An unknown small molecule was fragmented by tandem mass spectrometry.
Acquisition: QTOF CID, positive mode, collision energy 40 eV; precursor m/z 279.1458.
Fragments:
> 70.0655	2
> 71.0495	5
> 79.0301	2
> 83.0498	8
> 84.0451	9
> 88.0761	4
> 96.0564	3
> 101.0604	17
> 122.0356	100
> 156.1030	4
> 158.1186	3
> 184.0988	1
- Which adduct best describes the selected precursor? [M+H]+
- neutral_monoisotopic_mass: 278.1379
- Which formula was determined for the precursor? C13H19N4O3+
- Loss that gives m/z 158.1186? C5H3N3O
- Elemental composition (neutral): C13H18N4O3
- Degrees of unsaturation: 7
- Detected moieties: urea, morpholine
- SMILES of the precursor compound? CC1CN(C(=O)Nc2cccnn2)CC2(CCOC2)O1
